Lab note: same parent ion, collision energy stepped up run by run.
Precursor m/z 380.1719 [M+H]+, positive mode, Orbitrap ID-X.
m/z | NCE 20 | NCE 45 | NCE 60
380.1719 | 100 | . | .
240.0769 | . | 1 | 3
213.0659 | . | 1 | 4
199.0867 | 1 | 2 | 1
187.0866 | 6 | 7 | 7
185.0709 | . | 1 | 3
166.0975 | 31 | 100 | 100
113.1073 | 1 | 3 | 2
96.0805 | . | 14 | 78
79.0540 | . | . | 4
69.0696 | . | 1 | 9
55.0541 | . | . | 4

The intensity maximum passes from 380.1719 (C20H22N5O3+) at low energy to 166.0975 (C8H12N3O+) at high energy.
Q: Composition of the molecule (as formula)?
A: C20H21N5O3
Q: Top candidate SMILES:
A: O=C(Cn1nc2n(c1=O)CCCCC2)Nc1cnccc1Oc1ccccc1
